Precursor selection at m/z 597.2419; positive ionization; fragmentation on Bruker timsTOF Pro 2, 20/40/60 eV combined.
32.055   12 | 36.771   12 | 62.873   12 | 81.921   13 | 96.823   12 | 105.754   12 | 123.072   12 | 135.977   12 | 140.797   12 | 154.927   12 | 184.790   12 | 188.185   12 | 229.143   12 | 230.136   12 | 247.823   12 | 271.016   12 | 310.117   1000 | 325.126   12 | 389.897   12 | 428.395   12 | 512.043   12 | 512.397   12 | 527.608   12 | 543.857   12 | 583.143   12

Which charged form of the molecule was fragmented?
[2M+Na]+
Monoisotopic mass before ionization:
287.1270
Neutral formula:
C15H17N3O3
Peak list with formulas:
310.117 C15H17N3NaO3+
Tentative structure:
COC(=O)C1CCc2nnc(-c3ccccc3OC)n2C1
